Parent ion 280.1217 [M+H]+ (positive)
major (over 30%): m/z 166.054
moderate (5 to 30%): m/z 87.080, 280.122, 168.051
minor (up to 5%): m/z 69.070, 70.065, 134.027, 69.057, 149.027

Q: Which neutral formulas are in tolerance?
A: C11H21NO5S (+1.4 ppm), C13H23Cl2NO (-4.5 ppm), C11H18FNO6 (+9.3 ppm); 24 CHNOPSFCl formulas within 10 ppm
Q: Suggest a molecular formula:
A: C11H21NO5S
Q: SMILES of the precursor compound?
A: O=C(NC1CS(=O)(=O)CC1OC)C(C)(CC)CO
Q: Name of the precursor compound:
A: 2-(hydroxymethyl)-N-(4-methoxy-1,1-dioxo-1lambda6-thiolan-3-yl)-2-methylbutanamide
Q: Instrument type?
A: Bruker timsTOF Pro 2
Q: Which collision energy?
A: stepped 20/40/60 eV
Q: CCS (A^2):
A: 159.2
